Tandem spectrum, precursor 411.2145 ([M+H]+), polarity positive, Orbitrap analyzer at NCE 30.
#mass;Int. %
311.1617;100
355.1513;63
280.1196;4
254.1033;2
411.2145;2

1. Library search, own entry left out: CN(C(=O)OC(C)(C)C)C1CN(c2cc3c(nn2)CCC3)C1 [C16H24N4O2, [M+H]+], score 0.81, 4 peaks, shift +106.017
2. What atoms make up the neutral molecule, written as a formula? C21H26N6O3
3. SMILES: CN(CCNc1ccc2ncc(-c3ccc(C(N)=O)cc3)n2n1)C(=O)OC(C)(C)C
